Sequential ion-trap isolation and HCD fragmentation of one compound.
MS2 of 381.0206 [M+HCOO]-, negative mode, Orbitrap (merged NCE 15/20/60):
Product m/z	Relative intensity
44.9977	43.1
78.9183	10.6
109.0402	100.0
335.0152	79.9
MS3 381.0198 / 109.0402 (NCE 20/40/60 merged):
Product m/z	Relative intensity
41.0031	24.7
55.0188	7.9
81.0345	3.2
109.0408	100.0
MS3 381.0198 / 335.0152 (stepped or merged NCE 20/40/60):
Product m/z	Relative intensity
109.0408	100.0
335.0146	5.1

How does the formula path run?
C14H14BrN4O4-, minus C9H9BrN2O3 gives C5H5N2O-
C14H14BrN4O4-, minus CH2O2 gives C13H12BrN4O2-
- Deduce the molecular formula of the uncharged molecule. C13H13BrN4O2
- In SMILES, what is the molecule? Cc1ccc(=O)n(CCNC(=O)c2cncc(Br)c2)n1
